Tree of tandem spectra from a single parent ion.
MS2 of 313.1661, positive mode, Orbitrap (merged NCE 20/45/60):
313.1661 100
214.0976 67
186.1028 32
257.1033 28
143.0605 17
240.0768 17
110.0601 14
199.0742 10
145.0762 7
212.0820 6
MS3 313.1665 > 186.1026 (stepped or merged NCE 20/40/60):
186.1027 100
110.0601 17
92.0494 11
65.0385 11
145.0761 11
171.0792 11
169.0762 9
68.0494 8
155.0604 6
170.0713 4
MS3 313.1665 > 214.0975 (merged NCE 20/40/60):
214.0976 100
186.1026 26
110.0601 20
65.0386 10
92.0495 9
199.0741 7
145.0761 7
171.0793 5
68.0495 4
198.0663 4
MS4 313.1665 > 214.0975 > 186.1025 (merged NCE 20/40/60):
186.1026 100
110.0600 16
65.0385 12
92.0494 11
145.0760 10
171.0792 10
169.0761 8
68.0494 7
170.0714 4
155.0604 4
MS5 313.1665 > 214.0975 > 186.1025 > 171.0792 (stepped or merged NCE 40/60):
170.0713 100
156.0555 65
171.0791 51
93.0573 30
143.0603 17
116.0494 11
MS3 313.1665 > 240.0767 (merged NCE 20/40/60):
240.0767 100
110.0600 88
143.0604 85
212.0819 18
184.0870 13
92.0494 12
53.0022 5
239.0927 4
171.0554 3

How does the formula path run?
C17H21N4O2+ -(C6H9NO2)-> C11H12N3+
C17H21N4O2+ -(C5H9NO)-> C12H12N3O+ -(CO)-> C11H12N3+ -(CH3)-> C10H9N3+
C17H21N4O2+ -(C4H11N)-> C13H10N3O2+
{"adduct": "[M+H]+", "formula": "C17H20N4O2", "smiles": "O=C(NC(C)CC)c1cc2c(=O)n3cccc(C)c3nc2n1C"}
